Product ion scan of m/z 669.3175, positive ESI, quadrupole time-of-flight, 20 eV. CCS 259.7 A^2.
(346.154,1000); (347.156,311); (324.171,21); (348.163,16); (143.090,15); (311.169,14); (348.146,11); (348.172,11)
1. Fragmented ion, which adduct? [2M+Na]+
2. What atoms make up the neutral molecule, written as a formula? C19H21N3O2
3. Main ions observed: 346.154 C19H21N3NaO2+
